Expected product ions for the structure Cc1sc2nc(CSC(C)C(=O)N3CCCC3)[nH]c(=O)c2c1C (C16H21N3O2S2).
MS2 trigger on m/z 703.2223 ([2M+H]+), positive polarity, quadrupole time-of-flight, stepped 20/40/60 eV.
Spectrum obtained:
Mz: [72.0814, 158.0638, 193.0437, 195.0586, 225.0130, 253.0447, 352.1149]
h: [4, 10, 7, 20, 7, 5, 100]
CCS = 248.8
